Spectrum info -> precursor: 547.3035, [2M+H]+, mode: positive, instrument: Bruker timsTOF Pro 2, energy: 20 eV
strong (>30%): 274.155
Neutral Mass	273.1477
Formula	C15H19N3O2
